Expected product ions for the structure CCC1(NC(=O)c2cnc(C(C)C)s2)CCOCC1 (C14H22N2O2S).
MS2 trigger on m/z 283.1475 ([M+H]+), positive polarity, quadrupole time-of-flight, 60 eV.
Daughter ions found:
[84.9992: 3, 86.0071: 11, 94.0659: 3, 112.0224: 100, 113.0300: 85, 128.0538: 22, 155.0280: 32, 171.0597: 5]
CCS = 173.5
